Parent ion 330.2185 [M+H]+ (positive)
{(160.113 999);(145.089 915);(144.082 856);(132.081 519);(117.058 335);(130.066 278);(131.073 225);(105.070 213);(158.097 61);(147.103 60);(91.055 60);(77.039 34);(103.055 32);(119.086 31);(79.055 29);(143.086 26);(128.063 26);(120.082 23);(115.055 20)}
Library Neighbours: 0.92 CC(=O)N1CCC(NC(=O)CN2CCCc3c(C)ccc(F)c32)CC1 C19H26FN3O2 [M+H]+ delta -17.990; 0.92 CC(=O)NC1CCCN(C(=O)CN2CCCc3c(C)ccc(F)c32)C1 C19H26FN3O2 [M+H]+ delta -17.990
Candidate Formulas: C10H29FN7O2P (+2.4 ppm), C19H27N3O2 (+2.7 ppm), C16H31ClF3N (+4.6 ppm); 19 CHNOPSFCl formulas within 10 ppm
Formula: C19H27N3O2
Fragments: 160.113 C11H14N+, 145.089 C10H11N+, 144.082 C10H10N+
Diagnostic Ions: 91.055 = benzyl/tropylium; 77.039 = phenyl
Smiles: c1c(C)ccc2c1CCCN2CC(=O)N1CCCC(NC(C)=O)C1
Instrument: Bruker timsTOF Pro 2
Collision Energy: 60 eV
Ccs: 180.9
